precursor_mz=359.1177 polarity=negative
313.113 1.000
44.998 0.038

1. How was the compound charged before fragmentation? [M+HCOO]-
2. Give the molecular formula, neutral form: C15H20ClFN2O2
3. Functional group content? amide; alcohol; tertiary amine; benzene ring; piperidine; aryl fluoride; aryl chloride
4. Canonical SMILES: O=C(NC(CO)CN1CCCCC1)c1cc(F)cc(Cl)c1
5. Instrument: Orbitrap ID-X
6. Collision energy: 20% (normalized)
